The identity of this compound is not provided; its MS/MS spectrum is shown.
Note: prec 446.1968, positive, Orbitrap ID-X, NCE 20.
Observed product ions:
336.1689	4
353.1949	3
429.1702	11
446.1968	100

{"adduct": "[M+H]+", "neutral_mass": "445.1896", "precursor_ion": "C20H28N7O3S+", "fragments": "429.1702 C20H25N6O3S+", "neutral_losses": "H3N (ammonia) to 429.1702", "formula": "C20H27N7O3S", "rdbe": "11", "class": "Organoheterocyclic compounds > Diazinanes > Piperazines", "groups": "amide, aniline nitrogen, sulfonamide, benzene ring, piperazine, pyrimidine", "smiles": "CCS(=O)(=O)N1CCN(c2ccc(Nc3ncc(C(N)=O)c(NC4CC4)n3)cc2)CC1", "name": "Cerdulatinib"}
